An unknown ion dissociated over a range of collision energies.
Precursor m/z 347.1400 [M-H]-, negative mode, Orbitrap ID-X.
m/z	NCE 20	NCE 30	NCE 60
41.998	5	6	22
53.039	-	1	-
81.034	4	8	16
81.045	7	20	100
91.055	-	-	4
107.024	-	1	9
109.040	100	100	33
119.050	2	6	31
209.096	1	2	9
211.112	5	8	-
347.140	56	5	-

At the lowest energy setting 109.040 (C5H5N2O-) is the base peak; at the highest, 81.045 (C4H5N2-) is.
FRAGMENTS	119.050 C8H7O-, 109.040 C5H5N2O-, 81.045 C4H5N2-, 41.998 CNO-
FORMULA	C21H20N2O3
SMILES	c1cc(C(O)(C(=O)NN=Cc2ccco2)c2ccc(C)cc2)ccc1C
